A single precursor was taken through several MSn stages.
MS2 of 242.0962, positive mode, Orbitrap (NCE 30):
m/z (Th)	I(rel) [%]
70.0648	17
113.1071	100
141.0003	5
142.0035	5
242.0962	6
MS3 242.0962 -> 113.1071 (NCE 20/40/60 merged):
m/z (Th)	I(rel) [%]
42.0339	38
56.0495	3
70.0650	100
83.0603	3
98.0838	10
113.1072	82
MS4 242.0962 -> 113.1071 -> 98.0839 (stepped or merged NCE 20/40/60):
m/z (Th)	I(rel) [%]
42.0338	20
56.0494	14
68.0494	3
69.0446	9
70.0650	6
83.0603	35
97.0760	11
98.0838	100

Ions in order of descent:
C10H16N3O2S+ -(C4H3NO2S)-> C6H13N2+ -(CH3)-> C5H10N2+
adduct: [M+H]+
formula: C10H15N3O2S
smiles: CN1CCN(Cc2nc(C(=O)O)cs2)CC1
